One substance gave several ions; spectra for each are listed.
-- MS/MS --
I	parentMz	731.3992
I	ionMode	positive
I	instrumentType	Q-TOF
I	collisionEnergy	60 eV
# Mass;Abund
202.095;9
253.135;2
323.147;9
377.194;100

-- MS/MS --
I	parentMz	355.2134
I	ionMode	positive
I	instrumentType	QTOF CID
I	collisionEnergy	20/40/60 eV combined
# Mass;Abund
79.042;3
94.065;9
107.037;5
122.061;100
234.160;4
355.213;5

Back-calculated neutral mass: 354.2050 from 731.3992 as [2M+Na]+, 354.2061 from 355.2134 as [M+H]+.
Which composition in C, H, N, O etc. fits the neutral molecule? C20H26N4O2
Major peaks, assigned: from the [2M+Na]+ precursor, 377.194 C20H26N4NaO2+; 323.147 C16H20N4NaO2+; 202.095 C9H13N3NaO+
Annotation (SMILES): CCc1[nH]ccc1C(=O)N1CC2CCCC2(c2nc(CC3CC3)no2)C1
